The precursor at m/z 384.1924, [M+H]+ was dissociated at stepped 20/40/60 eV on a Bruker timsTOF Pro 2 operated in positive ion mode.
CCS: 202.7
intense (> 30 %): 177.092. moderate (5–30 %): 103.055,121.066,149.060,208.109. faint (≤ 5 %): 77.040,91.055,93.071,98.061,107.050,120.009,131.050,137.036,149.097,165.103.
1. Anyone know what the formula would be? C21H25N3O4
2. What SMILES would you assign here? N(C(=O)c1c[nH]c(C(=O)N2CCCC2)c1)C1CCOc2ccc(OCC)cc21
3. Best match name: N-(6-ethoxy-3,4-dihydro-2H-1-benzopyran-4-yl)-5-(pyrrolidine-1-carbonyl)-1H-pyrrole-3-carboxamide
